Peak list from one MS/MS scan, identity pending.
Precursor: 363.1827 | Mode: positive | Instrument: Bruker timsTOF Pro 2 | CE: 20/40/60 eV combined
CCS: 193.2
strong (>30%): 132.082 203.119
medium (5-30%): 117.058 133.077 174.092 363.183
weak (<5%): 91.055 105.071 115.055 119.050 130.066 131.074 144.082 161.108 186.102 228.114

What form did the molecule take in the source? [M+H]+
Monoisotopic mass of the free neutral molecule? 362.1743
Deduce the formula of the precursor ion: C21H23N4O2+
Determine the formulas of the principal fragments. 203.119 C12H15N2O+; 174.092 C11H12NO+; 133.077 C8H9N2+; 132.082 C9H10N+; 117.058 C8H7N+
Identify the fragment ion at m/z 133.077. C8H9N2+
What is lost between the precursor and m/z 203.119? C9H8N2O
Determine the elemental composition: C21H22N4O2
Compute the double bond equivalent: 13
Functional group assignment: amide; tertiary amine; benzene ring
Canonical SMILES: CC(=O)Nc1cccc2c1CCN(Cc1noc(-c3ccccc3C)n1)C2
